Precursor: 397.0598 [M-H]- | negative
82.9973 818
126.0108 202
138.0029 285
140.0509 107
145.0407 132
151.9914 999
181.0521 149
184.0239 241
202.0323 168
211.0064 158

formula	C18H17ClF2N2O2S
rdbe	10
smiles	CC(F)(F)C1(C(=O)Nc2ccc(Cl)c(C(=O)NCc3cccs3)c2)CC1
instrument	Bruker timsTOF Pro 2
collision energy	60 eV
ccs	195.7
